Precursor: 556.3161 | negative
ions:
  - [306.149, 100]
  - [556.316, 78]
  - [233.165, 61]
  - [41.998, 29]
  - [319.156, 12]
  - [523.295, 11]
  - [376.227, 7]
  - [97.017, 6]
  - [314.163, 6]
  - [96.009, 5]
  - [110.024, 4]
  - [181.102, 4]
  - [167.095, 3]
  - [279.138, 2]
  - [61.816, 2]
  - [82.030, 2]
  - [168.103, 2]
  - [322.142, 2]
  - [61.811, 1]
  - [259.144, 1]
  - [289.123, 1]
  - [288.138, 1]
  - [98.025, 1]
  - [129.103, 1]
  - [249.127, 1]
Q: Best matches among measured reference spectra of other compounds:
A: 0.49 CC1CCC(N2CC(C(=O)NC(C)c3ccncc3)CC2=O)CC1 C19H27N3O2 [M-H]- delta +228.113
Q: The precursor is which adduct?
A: [M-H]-
Q: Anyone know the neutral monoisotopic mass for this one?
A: 557.3254
Q: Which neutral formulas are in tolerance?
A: C28H48ClN3O6 (+0.4 ppm), C24H41F2N9O4 (-2.8 ppm), C27H53Cl2NO6 (-2.9 ppm), C34H43N3O4 (-3.6 ppm), C21H47N7O8S (+4.8 ppm); 90 CHNOPSFCl formulas within 5 ppm
Q: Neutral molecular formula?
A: C34H43N3O4
Q: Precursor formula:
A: C34H42N3O4-
Q: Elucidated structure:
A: Cc1cc(CCCC(CC(=O)NO)C(=O)NC(C(=O)NC(C)c2ccccc2)C(C)(C)C)ccc1-c1ccccc1
Q: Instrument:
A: Orbitrap ID-X, MSn scans merged into one pseudo-MS2
Q: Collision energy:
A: stepped or merged NCE 20/40/45/60
